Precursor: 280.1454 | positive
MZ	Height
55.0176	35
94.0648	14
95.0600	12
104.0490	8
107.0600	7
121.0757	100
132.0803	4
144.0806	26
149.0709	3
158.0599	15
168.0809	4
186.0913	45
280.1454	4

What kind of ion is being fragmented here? [M+H]+. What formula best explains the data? C17H17N3O. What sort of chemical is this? N-alkylindoles. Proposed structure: O=C(c1cn(C)c2ccccc12)C1CCc2nc[nH]c2C1. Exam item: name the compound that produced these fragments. Ramosetron. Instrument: Orbitrap ID-X. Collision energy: 45% (normalized).
